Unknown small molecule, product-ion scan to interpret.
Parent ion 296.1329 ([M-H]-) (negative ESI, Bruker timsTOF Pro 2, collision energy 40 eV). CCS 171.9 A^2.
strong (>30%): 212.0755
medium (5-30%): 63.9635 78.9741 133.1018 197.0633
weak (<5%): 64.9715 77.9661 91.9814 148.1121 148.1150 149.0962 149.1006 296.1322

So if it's [M-H]-, the molecule itself is 296.1329 + 1.0073 = 297.1402 Da.
21 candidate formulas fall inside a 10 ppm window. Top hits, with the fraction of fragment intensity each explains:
C15H23NO3S +1.0 ppm, 100%
C16H16FN5 +4.0 ppm, 75%
C9H24N5O2PS +4.5 ppm, 87%
C8H20FN7O2S +6.2 ppm, 100%
Candidate C15H23NO3S preferred (+1.0 ppm, RDBE 5); candidates such as C8H20FN7O2S achieve the same coverage only with more heteroatom kinds.
Interpreting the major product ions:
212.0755 C10H14NO2S-, loss of C5H8O
197.0633 C10H13O2S-, loss of C5H9NO
133.1018 C10H13-, loss of C5H9NO3S
78.9741 HNO2S-, loss of C15H21O
63.9635 O2S-, loss of C15H22NO
These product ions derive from Cc1cc(C)c(C)c(S(=O)(=O)NCC(O)C2CC2)c1C, molecular formula C15H23NO3S.
